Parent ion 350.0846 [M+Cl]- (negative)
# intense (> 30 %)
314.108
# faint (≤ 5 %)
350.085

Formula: C14H19ClFN3O2
Groups: alcohol, tertiary amine, urea, benzene ring, piperazine, aryl fluoride, aryl chloride
Smiles: CC(O)CN1CCN(C(=O)Nc2cc(F)cc(Cl)c2)CC1
Instrument: Orbitrap ID-X
Collision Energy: 15% (normalized)
